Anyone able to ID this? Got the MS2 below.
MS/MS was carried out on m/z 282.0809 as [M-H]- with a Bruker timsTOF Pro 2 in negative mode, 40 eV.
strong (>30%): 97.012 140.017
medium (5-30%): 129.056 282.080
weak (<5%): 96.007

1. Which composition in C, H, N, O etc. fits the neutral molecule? C13H17NO4S
2. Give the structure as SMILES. Cc1ccc(C(=O)NCC2(C(=O)O)CCOCC2)s1
